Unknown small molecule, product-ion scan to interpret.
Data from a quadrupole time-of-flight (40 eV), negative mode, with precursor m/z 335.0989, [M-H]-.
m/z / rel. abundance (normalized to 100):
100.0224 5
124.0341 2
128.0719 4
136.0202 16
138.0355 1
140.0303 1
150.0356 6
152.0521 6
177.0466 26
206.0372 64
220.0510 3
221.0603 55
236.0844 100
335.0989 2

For [M-H]- the neutral molecule weighs 335.0989 + 1.0073 = 336.1062.
Tolerance 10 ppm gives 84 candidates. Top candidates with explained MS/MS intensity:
C16H21N2O2PS +0.1 ppm, 100%
C15H17FN4O2S +1.6 ppm, 99%
C13H22FN2O3PS -3.3 ppm, 99%
C13H19F2N2O4P +3.4 ppm, 99%
C18H16N4OS +5.0 ppm, 100%
No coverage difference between C15H17FN4O2S and C18H16N4OS was observed; formula = C15H17FN4O2S (+1.6 ppm, RDBE 9).
How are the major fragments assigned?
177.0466 C9H6FN2O-, loss of C6H10N2OS
152.0521 C8H7FNO-, loss of C7H9N3OS
150.0356 C8H5FNO-, loss of C7H11N3OS
Bond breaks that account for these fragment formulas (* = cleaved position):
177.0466 *NC(=O)N(C)Cc1ccc(*)c(F)c1
Conclusion: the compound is COc1ccc(CN(C)C(=O)Nc2nnc(C3CC3)s2)cc1F, formula C15H17FN4O2S.
